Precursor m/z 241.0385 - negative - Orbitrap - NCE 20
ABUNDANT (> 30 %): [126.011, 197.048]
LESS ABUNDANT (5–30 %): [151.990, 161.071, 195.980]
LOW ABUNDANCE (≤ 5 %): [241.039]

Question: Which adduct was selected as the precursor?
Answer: [M-H]-
Question: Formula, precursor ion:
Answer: C10H10ClN2O3-
Question: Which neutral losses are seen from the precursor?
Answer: CO2 (carbon dioxide) to 197.048, C2H7N (dimethylamine or ethylamine) to 195.980
Question: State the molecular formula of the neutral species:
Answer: C10H11ClN2O3
Question: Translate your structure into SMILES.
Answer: CN(C)C(=O)Nc1ccc(Cl)c(C(=O)O)c1
